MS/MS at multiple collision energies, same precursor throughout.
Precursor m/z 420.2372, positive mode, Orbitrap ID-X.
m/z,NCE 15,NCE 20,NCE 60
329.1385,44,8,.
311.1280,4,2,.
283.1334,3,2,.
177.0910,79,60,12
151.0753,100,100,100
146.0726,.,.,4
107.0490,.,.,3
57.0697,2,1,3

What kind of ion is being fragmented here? [M+NH4]+
From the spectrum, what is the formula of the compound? C23H30O6
Resolved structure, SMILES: COc1ccc(CCC(O)c2cccc(OCC(=O)OC(C)(C)C)c2)cc1OC
